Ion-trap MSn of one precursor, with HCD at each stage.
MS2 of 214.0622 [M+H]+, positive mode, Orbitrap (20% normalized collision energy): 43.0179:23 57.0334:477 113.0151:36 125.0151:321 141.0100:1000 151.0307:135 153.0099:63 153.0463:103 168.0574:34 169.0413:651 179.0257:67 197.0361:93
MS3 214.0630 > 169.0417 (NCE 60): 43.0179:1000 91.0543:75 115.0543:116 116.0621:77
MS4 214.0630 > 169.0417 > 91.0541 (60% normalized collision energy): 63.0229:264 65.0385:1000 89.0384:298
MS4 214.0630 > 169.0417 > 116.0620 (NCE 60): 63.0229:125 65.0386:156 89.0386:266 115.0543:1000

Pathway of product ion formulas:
C10H13ClNO2+ -(CH3NO)-> C9H10ClO+ -(ClH2O)-> C9H8+
1. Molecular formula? C10H12ClNO2
2. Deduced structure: CCC(N)(C(=O)O)c1cccc(Cl)c1
